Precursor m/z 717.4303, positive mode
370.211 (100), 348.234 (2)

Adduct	[2M+Na]+
Formula	C19H29N3O3
Fragments	370.211 C19H29N3NaO3+
Instrument	Bruker timsTOF Pro 2
Collision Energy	20 eV
Ccs	273.6
